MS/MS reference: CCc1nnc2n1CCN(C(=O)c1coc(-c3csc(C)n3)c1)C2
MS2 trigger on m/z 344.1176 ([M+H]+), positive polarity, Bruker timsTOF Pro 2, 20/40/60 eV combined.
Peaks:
<mz_values>94.996 122.990 126.000 136.022 164.017 192.012 194.008 344.118</mz_values>
<intensity_values>0.307 0.063 0.021 0.551 0.544 0.997 0.045 1.000</intensity_values>
<annotation>"" "" "" "C7H6NS+" "C8H6NOS+" "C9H6NO2S+" "" "C16H18N5O2S+"</annotation>
